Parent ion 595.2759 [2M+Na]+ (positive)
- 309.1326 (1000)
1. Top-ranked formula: C15H18N4O2
2. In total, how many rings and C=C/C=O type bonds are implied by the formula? 9
3. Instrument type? Bruker timsTOF Pro 2
4. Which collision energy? 40 eV
5. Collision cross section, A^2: 251.3
